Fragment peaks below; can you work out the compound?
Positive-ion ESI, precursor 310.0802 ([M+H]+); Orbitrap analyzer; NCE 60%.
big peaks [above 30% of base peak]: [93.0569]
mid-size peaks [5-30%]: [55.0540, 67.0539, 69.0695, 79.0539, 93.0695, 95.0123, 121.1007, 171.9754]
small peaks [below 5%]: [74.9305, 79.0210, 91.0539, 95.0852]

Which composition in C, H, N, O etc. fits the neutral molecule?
C15H20BrNO
Write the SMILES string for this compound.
O=C(CCC1CCCCC1)Nc1cccc(Br)c1
